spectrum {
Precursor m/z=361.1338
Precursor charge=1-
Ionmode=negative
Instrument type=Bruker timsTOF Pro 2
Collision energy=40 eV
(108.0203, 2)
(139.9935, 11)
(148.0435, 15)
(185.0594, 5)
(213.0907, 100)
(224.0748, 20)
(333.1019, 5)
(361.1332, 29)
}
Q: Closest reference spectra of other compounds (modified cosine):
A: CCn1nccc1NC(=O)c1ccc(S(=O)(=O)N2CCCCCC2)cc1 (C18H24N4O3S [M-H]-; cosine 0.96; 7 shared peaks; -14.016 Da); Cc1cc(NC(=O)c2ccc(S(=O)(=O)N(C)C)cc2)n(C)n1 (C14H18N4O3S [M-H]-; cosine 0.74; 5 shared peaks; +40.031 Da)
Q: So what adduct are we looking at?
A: [M-H]-
Q: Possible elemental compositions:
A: C17H22N4O3S (-0.5 ppm), C14H28F2O4S2 (+3.8 ppm), C14H24Cl2N6O (+6.1 ppm); 94 CHNOPSFCl formulas within 10 ppm
Q: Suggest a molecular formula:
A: C17H22N4O3S
Q: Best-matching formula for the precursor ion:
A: C17H21N4O3S-
Q: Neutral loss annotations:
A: C2H4 (ethylene) to 333.1019
Q: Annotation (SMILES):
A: CCn1nccc1NC(=O)c1ccc(S(=O)(=O)N2CCCCC2)cc1
